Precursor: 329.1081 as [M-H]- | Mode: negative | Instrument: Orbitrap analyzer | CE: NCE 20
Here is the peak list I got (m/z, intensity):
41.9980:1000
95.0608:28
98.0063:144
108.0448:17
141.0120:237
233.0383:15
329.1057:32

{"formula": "C16H18N4O2S", "smiles": "Cc1cc(C)n(C(CNC(=O)Nc2cccs2)c2ccco2)n1"}
